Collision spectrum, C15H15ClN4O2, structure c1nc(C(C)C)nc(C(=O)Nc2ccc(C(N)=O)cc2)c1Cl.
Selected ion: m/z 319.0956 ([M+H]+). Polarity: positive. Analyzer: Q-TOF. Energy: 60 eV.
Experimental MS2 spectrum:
Ion m/z & RelativeIntensity (%) & annotation \\
74.0155 & 2 & C6H2+ \\
75.0238 & 7 & C6H3+ \\
77.0394 & 3 & C6H5+ \\
85.9798 & 100 &  \\
90.0344 & 7 & C6H4N+ \\
92.0503 & 10 & C6H6N+ \\
103.0183 & 10 & C7H3O+ \\
112.9909 & 73 & C4H2ClN2+ \\
118.0299 & 3 & C7H4NO+ \\
119.0610 & 8 & C7H7N2+ \\
120.0450 & 6 & C7H6NO+ \\
121.0774 & 2 &  \\
141.0226 & 11 & C6H6ClN2+ \\
146.0243 & 11 & C8H4NO2+ \\
155.0387 & 2 & C7H8ClN2+ \\
Ion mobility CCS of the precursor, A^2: 179.1
